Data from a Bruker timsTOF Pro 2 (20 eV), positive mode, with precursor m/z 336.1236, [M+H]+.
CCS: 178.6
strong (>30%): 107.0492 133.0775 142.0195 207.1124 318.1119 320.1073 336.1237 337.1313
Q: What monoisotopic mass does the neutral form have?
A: 335.1149
Q: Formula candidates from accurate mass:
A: C15H20F3NO2S (-1.1 ppm), C8H20F3N7S2 (-3.1 ppm), C7H23Cl2N9S (-3.3 ppm), C15H18ClN5O2 (+4.2 ppm); 66 CHNOPSFCl formulas within 10 ppm
Q: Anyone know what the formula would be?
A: C15H18ClN5O2
Q: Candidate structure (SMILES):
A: n1cc(Cl)cnc1NCC1CC(c2nc(C3CC3)no2)CC1O
